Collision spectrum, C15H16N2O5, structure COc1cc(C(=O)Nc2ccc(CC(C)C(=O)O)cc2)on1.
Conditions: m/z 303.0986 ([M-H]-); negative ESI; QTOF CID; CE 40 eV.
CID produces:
    x 65.9995; int 100.0; annotation C3NO-
    x 118.0291; int 3.5; annotation C7H4NO-
    x 130.0664; int 2.0; annotation C9H8N-
    x 158.0603; int 5.2; annotation C10H8NO-
    x 160.0759; int 7.9; annotation C10H10NO-
    x 204.0677; int 9.5; annotation C11H10NO3-
